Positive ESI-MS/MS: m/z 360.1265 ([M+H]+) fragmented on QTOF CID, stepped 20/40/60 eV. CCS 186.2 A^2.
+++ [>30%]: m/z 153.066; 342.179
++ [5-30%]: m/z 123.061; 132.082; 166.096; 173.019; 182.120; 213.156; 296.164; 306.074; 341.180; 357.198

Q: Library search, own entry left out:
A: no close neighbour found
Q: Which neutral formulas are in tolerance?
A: C9H17ClF3N9O (-1.2 ppm), C20H14FN5O (+2.7 ppm), C16H22FNO5S (-2.9 ppm), C16H19F2NO6 (+3.3 ppm); 83 CHNOPSFCl formulas within 10 ppm
Q: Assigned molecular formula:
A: C16H22FNO5S
Q: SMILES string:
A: Cc1ccc(CS(=O)(=O)NCC(C(=O)O)C2CCOCC2)c(F)c1
